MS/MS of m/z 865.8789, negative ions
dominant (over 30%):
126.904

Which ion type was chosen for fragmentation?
[M+HCOO]-
Neutral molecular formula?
C19H26I3N3O9
Functional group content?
amide; alcohol; benzene ring
Enter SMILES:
CC(=O)N(CC(O)CO)c1c(I)c(C(=O)NCC(O)CO)c(I)c(C(=O)NCC(O)CO)c1I
State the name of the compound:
iohexol
MS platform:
Orbitrap ID-X
CE:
merged NCE 15/20/60
